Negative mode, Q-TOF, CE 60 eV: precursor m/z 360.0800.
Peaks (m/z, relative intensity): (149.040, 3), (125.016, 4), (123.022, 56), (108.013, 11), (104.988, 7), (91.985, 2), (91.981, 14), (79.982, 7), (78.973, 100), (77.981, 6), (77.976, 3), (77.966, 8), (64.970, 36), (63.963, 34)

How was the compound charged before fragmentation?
[M-H]-
What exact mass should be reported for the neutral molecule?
361.0863
Which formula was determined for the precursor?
C14H19ClN3O4S-
Fragment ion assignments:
108.013 C2H6NO2S-; 91.981 CH2NO2S-; 78.973 HNO2S-; 64.970 HO2S-; 63.963 O2S-
m/z 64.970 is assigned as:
HO2S-
Determine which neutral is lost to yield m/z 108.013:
C12H13ClN2O2
Which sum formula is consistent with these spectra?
C14H20ClN3O4S
What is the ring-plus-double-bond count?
6
Which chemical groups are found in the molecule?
carboxylic acid, tertiary amine, sulfonamide, benzene ring, piperazine, aryl chloride
Putative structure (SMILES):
CN(C)S(=O)(=O)N1CCN(Cc2c(Cl)cccc2C(=O)O)CC1
